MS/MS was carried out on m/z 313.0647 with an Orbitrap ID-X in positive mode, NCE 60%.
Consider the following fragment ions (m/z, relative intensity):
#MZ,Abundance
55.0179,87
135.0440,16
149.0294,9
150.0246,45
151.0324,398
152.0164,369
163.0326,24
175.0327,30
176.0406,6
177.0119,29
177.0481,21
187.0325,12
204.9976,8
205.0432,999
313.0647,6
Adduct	[M+H]+
Formula	C16H12N2O3S
Smiles	O=C(Nc1ccc2ncsc2c1)C1COc2ccccc2O1
